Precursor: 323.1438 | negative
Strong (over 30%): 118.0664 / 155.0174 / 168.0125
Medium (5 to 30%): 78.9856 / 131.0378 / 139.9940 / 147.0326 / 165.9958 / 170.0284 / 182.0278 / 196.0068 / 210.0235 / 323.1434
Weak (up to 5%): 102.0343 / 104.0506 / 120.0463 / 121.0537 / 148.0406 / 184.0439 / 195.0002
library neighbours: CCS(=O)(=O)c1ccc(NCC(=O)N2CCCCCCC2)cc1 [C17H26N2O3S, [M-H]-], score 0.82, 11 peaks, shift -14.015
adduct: [M-H]-
formula: C16H24N2O3S
fragments: 210.0235 C9H8NO3S-, 182.0278 C8H8NO2S-, 170.0284 C7H8NO2S-, 168.0125 C7H6NO2S-, 155.0174 C7H7O2S-, 139.9940 C6H4O2S-, 131.0378 C8H5NO-, 118.0664 C8H8N-
rdbe: 6
smiles: CC1CCCN(C(=O)CNc2ccc(S(C)(=O)=O)cc2)CC1
instrument: Bruker timsTOF Pro 2
collision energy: 40 eV
ccs: 178.8
